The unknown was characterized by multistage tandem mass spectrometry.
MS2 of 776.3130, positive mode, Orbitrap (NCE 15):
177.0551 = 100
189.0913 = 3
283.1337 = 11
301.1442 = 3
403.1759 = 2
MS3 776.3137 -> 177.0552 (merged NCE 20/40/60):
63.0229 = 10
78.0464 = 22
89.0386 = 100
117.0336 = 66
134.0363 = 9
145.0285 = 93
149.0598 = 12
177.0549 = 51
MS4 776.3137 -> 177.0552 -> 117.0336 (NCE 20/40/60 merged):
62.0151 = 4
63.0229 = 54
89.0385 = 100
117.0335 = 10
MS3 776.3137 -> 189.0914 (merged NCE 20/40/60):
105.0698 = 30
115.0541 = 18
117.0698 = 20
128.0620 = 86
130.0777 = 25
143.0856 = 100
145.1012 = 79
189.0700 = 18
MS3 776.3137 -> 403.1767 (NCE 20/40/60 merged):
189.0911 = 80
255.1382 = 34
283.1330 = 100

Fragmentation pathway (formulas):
C38H50NO16+ -(C28H41NO13)-> C10H9O3+ -(C2H4O2)-> C8H5O+
C38H50NO16+ -(C26H37NO14)-> C12H13O2+
C38H50NO16+ -(C16H23NO9)-> C22H27O7+
What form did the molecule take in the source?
[M+NH4]+
From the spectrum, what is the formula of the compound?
C38H46O16
Structure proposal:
COc1cc(C=CC(=O)OC2CC(OC(C)=O)C(OC(C)=O)C3C2CCC2C(=O)OC(c4ccoc4)CC23C)ccc1OC1OC(CO)C(O)C(O)C1O
